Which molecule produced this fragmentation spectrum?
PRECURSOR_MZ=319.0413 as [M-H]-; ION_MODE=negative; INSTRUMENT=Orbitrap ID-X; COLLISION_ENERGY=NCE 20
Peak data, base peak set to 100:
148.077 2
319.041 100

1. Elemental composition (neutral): C16H14Cl2N2O
2. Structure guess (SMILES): O=C(CCc1ccccc1)NN=Cc1cccc(Cl)c1Cl
